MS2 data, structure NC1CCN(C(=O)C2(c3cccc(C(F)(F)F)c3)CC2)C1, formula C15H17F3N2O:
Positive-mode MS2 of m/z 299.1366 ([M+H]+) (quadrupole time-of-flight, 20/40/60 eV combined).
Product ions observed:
mz,intensity,formula
115.0546,17,C9H7+
116.0626,22,C9H8+
125.0387,2,C10H5+
145.0455,24,
159.0419,4,C8H6F3+
164.0440,23,
165.0517,83,
183.0424,5,C10H6F3+
185.0579,100,C10H8F3+
213.0528,20,C11H8F3O+
259.1250,3,C15H16FN2O+
271.1423,7,C14H18F3N2+
299.1375,61,C15H18F3N2O+
Ion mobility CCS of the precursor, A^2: 164.4
